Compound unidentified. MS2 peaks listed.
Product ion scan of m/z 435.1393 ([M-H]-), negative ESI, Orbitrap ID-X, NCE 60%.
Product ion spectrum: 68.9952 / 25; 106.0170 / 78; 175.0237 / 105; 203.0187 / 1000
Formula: C19H19F3N6O3
Rdbe: 12
Groups: methoxy; urea; benzene ring; pyrrolidine; trifluoromethyl
Smiles: c1cccc(NC(=O)N2CCC(COc3ccc4nnc(C(F)(F)F)n4n3)C2)c1OC
